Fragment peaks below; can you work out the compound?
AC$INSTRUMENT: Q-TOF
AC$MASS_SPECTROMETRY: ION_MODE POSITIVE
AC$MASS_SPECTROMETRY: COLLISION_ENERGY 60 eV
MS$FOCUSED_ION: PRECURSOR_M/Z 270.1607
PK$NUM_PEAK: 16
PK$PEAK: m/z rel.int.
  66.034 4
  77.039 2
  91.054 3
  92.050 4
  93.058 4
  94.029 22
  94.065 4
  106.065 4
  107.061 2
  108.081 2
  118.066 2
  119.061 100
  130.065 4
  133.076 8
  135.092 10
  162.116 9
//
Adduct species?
[M+H]+
MolecularFormula:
C16H19N3O
Candidate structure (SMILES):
CC1CN(C)c2ccccc2N(C(=O)c2ccc[nH]2)C1
